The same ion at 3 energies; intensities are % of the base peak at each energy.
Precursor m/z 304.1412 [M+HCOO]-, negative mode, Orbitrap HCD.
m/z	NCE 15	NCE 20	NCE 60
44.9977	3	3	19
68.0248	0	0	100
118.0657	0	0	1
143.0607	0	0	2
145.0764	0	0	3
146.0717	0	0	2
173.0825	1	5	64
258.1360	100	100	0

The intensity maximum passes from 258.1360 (C13H16N5O-) at low energy to 68.0248 (C2H2N3-) at high energy.
Molecular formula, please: C13H17N5O
Give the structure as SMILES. CC(CN)C(=O)Nc1cccc(Cn2cncn2)c1
